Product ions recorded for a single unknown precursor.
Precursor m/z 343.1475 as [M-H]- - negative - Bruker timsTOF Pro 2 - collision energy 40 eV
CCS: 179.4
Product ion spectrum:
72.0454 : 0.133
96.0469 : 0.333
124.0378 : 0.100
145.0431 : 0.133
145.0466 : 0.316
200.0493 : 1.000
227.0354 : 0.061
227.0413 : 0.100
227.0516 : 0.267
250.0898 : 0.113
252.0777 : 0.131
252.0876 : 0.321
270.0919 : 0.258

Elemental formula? C19H21FN2O3. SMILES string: CNC(=O)CC1(O)CCCN(C(=O)c2ccc(F)c3ccccc23)C1. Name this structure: 2-[1-(4-fluoronaphthalene-1-carbonyl)-3-hydroxypiperidin-3-yl]-N-methylacetamide.
